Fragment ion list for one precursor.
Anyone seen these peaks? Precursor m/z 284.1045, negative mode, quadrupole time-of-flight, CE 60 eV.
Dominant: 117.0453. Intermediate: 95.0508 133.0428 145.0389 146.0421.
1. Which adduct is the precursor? [M-H]-
2. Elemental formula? C15H15N3O3
3. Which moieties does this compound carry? amide; benzene ring; furan; imidazole
4. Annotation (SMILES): CCc1ccc(C(=O)NCc2ccc3[nH]c(=O)[nH]c3c2)o1
